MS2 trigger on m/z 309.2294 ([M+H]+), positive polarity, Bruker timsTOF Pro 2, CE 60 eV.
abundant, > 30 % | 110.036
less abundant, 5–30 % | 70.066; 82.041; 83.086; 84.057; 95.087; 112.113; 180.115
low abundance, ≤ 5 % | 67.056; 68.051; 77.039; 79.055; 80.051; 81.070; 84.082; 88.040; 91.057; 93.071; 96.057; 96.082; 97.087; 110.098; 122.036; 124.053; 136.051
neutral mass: 308.2212
precursor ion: C16H29N4O2+
fragments: 112.113 C7H14N+, 110.036 C4H4N3O+, 95.087 C7H11+, 83.086 C6H11+, 82.041 C3H4N3+
formula: C16H28N4O2
rdbe: 5
groups: alcohol, urea, pyrazole
smiles: CC(C)CCn1ccc(NC(=O)N2CCCC(C)(O)CC2)n1
